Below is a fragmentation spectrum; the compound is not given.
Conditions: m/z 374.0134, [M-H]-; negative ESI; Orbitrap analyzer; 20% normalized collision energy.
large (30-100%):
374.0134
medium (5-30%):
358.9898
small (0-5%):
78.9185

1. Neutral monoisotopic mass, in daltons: 375.0219
2. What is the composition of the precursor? C16H13BrN3O3-
3. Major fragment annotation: 358.9898 C15H10BrN3O3-, 78.9185 Br-
4. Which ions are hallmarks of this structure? 78.9185 = bromide
5. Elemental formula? C16H14BrN3O3
6. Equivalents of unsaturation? 11
7. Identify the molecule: WHI-P154
8. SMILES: COc1cc2c(Nc3ccc(O)c(Br)c3)ncnc2cc1OC
